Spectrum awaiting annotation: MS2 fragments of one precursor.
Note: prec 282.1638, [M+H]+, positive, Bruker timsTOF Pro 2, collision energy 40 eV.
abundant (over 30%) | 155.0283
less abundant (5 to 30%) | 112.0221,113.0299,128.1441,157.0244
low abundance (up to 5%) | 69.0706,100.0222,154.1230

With [M+H]+ as the ion type, we get M = 282.1638 - 1.0073 = 281.1565.
Q: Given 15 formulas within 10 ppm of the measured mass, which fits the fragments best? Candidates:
C14H23N3OS +1.2 ppm, 96%
C13H25ClFNO2 +2.6 ppm, 76%
C7H20FN9S +6.7 ppm, 19%
The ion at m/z 113.0299 discriminates the candidates: C14H23N3OS gives C5H7NS+, while C13H25ClFNO2 offers no subformula.
Highest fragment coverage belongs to C14H23N3OS, which deviates by +1.2 ppm and has RDBE 5.
My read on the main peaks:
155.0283 C6H7N2OS+, loss of C8H17N
128.1441 C8H18N+, loss of C6H6N2OS
113.0299 C5H7NS+, loss of C9H17N2O
112.0221 C5H6NS+, loss of C9H18N2O
100.0222 C4H6NS+, loss of C10H18N2O
Suggested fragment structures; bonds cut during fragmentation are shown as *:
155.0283 *C(=O)NCc1cnc(C)s1
128.1441 *N1CCC(C(C)C)CC1
113.0299 *Cc1cnc(C)s1
112.0221 *Cc1cnc(C)s1
Solution: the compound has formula C14H23N3OS and SMILES Cc1ncc(CNC(=O)N2CCC(C(C)C)CC2)s1.
